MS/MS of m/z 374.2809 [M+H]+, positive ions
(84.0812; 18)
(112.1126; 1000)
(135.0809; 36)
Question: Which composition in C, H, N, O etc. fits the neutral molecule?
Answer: C22H35N3O2
Question: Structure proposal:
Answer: COc1ccccc1C(C)CC(=O)N1CCN(CC2CCCCN2C)CC1
Question: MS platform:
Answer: Bruker timsTOF Pro 2
Question: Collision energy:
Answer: 40 eV
Question: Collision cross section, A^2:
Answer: 186.4
